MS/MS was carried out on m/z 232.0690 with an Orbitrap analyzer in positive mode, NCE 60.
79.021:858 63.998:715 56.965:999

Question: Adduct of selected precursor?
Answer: [M+Na]+
Question: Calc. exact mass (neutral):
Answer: 209.0800
Question: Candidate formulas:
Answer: C7H13F2N3S (-0.2 ppm), C9H11N3O3 (-1.3 ppm)
Question: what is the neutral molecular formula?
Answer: C9H11N3O3
